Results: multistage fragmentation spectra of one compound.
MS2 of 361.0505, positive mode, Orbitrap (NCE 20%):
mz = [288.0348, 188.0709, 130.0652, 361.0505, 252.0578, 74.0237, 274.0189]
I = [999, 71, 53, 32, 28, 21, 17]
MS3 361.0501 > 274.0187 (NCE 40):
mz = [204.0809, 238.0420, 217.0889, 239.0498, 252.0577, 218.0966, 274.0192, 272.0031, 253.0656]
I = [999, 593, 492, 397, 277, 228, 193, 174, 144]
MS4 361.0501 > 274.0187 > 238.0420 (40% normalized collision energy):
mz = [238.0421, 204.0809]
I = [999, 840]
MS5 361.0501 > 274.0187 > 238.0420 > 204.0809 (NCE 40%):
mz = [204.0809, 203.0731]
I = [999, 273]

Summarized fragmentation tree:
C18H15Cl2N2O2+ -(C3H5NO2)-> C15H10Cl2N+ -(ClH)-> C15H9ClN+
How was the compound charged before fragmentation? [M+H]+. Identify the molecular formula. C18H14Cl2N2O2. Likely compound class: Alkaloids and derivatives > Harmala alkaloids. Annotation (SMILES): O=C(O)C1Cc2c([nH]c3ccccc23)C(c2ccc(Cl)cc2Cl)N1. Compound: GNF-Pf-4188.
